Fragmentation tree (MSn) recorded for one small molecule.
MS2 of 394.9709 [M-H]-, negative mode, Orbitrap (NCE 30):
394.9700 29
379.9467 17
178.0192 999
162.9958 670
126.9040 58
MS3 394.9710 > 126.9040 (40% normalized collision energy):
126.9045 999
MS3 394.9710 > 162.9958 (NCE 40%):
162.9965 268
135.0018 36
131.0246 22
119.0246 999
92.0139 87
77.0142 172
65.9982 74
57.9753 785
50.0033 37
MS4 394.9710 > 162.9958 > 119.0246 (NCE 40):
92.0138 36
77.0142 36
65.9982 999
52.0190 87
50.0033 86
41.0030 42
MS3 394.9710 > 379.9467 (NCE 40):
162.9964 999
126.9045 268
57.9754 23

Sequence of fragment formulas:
C15H12IN2OS- -(CH3)-> C14H9IN2OS-
formula	C15H13IN2OS
name	2-{[(3-IODOPHENYL)METHYL]SULFANYL}-5-METHOXY-1H-1,3-BENZODIAZOLE
smiles	COc1ccc2nc(SCc3cccc(I)c3)[nH]c2c1
